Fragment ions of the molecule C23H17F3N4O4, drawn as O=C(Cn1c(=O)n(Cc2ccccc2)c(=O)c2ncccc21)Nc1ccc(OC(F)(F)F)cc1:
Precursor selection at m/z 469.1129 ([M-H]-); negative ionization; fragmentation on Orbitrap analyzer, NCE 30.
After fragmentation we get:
{292.073, 100} [C16H10N3O3-]
{266.093, 54} [C15H12N3O2-]
{252.078, 36} [C14H10N3O2-]
{176.032, 8} [C7H5F3NO-]
